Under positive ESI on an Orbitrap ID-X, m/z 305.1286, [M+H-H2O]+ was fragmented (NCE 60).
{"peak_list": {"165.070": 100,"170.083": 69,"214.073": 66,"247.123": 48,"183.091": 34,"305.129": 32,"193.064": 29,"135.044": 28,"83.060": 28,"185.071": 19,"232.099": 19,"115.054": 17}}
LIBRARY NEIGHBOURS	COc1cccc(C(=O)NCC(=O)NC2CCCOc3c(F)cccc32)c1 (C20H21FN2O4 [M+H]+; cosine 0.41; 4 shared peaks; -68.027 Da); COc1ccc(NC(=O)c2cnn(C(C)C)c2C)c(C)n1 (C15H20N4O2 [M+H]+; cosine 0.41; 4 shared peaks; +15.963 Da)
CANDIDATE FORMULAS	C19H18N2O3 (+0.5 ppm), C7H18F4N8S (+2.4 ppm), C14H19ClN6O (+3.1 ppm), C16H25ClF2S (-4.6 ppm), C14H27ClN2S2 (+4.6 ppm); 24 CHNOPSFCl formulas within 5 ppm
FORMULA	C19H18N2O3
PRECURSOR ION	C19H17N2O2+
FRAGMENTS	247.123 C17H15N2+; 214.073 C12H10N2O2+; 193.064 C14H9O+; 183.091 C12H11N2+; 170.083 C11H10N2+; 165.070 C13H9+; 135.044 C8H7O2+; 83.060 C4H7N2+
RDBE	12
SMILES	Cn1ccnc1CC(O)(c1ccccc1)c1ccc2c(c1)OCO2
